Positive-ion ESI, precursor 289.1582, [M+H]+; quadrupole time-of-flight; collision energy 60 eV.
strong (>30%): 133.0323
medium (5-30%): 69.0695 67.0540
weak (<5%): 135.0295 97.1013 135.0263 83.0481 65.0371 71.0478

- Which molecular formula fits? C13H24N2O3S
- Suggested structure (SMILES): CC1(CNC(=O)NCC2CCS(=O)(=O)C2)CCCC1
- Compound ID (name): 1-[(1,1-dioxo-1lambda6-thiolan-3-yl)methyl]-3-[(1-methylcyclopentyl)methyl]urea
